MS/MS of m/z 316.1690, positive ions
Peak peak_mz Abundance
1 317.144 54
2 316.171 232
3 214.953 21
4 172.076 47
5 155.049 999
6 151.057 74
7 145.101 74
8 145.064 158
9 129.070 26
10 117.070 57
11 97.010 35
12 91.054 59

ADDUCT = [M+H-H2O]+
NEUTRAL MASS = 333.1729
CANDIDATE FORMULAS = C22H23NO2 (-1.8 ppm), C17H23F4NO (+2.1 ppm), C9H22F3N7O3 (-4.0 ppm); 16 CHNOPSFCl formulas within 5 ppm
FORMULA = C22H23NO2
DIAGNOSTIC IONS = 91.054 = benzyl/tropylium
SMILES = OC(C)(CCc1ccccc1)CNC(=O)c1cccc2ccccc12
INSTRUMENT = Orbitrap ID-X
COLLISION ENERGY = NCE 20/30/60 merged
